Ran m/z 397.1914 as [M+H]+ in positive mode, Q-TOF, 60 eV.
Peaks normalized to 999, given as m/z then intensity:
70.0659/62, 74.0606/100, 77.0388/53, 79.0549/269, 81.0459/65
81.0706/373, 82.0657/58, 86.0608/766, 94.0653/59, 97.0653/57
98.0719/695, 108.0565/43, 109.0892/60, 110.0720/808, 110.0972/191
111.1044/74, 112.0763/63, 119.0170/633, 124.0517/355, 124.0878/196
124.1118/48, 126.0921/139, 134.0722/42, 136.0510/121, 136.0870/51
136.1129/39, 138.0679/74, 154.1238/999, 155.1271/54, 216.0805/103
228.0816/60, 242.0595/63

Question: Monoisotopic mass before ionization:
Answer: 396.1831
Question: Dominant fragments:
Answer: 154.1238 C9H16NO+; 124.0517 C5H6N3O+; 119.0170 C4H7O2S+; 110.0720 C5H8N3+; 98.0719 C4H8N3+; 86.0608 C4H8NO+; 81.0706 C6H9+; 79.0549 C6H7+
Question: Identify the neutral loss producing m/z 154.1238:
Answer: C9H13N3O3S
Question: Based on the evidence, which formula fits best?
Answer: C18H28N4O4S
Question: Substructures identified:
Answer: amide, tertiary amine, pyrazole
Question: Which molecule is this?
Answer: N-[1-(1,1-dioxo-1lambda6-thiolan-3-yl)-3-methyl-1H-pyrazol-5-yl]-2-{6-oxa-9-azaspiro[3.6]decan-9-yl}acetamide
Question: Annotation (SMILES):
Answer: Cc1cc(NC(=O)CN2CCOCC3(CCC3)C2)n(C2CCS(=O)(=O)C2)n1
